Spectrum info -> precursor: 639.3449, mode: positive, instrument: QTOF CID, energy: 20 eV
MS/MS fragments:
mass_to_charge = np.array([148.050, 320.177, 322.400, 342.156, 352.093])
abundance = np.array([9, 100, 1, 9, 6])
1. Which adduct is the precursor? [2M+H]+
2. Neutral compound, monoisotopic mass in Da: 319.1685
3. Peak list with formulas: 320.177 C20H22N3O+, 148.050 C7H6N3O+
4. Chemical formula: C20H21N3O
5. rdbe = 12
6. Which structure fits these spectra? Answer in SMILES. N#Cc1cc(C(=O)N2CC3(CCCCC3)C2c2ccccc2)c[nH]1
